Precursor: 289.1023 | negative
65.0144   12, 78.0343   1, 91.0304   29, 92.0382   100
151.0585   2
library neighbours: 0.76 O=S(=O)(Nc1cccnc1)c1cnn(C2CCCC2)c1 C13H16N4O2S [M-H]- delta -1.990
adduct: [M-H]-
candidate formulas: C11H21ClF2O4 (-0.2 ppm), C15H18N2O2S (+2.3 ppm), C12H22ClF3S (+4.5 ppm); 36 CHNOPSFCl formulas within 10 ppm
formula: C15H18N2O2S
precursor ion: C15H17N2O2S-
fragments: 92.0382 C5H4N2-, 91.0304 C5H3N2-
smiles: Cc1cc(C)c(C)c(S(=O)(=O)Nc2ccncc2)c1C
instrument: Bruker timsTOF Pro 2
collision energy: 60 eV
ccs: 166.4
